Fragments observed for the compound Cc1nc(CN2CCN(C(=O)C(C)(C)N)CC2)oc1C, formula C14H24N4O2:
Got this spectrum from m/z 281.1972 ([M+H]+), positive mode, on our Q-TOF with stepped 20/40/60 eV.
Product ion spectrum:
# small peaks, below 5%
87.0927
# mid-size peaks, 5-30%
99.0926,110.0612,184.1452,281.1978
# big peaks, above 30% of base peak
196.1451
CCS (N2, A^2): 170.1
